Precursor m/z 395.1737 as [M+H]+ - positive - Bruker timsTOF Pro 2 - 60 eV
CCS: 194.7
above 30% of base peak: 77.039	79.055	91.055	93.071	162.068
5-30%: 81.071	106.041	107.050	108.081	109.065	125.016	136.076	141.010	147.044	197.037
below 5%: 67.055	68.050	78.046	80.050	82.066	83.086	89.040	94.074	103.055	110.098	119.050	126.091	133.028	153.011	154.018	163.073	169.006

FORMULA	C20H27ClN2O4
SMILES	CCOC1CC2(CCN(C(=O)NCCc3cc(Cl)c4c(c3)OCCO4)C2)C1
NAME	N-[2-(8-chloro-2,3-dihydro-1,4-benzodioxin-6-yl)ethyl]-2-ethoxy-6-azaspiro[3.4]octane-6-carboxamide
